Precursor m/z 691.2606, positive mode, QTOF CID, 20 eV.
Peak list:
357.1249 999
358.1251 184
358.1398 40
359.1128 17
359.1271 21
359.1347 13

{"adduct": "[2M+Na]+", "formula": "C17H22N2O3S"}
